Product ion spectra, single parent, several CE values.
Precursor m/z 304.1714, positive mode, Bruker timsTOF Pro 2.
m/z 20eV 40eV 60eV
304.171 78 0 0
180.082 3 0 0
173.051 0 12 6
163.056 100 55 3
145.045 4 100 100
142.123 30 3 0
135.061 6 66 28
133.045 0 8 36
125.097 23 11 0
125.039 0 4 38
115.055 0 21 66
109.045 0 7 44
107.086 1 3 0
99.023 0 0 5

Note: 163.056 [C10H8FO+] is the top peak at low CE, replaced by 145.045 [C10H6F+] once the energy is high.
Which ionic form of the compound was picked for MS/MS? [M+H]+. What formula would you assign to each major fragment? 163.056 C10H8FO+, 145.045 C10H6F+, 142.123 C8H16NO+, 135.061 C9H8F+, 133.045 C9H6F+, 125.097 C8H13O+, 125.039 C10H5+, 115.055 C9H7+. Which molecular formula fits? C18H22FNO2. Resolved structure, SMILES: CC1(C)C(NC(=O)C2CC2c2ccc(F)cc2)C2CCOC21.
